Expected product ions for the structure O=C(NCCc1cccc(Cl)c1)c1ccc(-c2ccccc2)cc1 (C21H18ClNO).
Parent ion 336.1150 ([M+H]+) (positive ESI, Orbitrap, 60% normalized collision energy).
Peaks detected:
BEGIN PEAKS
153.070(1.00) <C12H9+>
181.065(0.97) <C13H9O+>
103.054(0.77) <C8H7+>
139.031(0.44) <C8H8Cl+>
152.062(0.28) <C12H8+>
155.085(0.07) <C12H11+>
171.080(0.06)
95.049(0.05)
END PEAKS
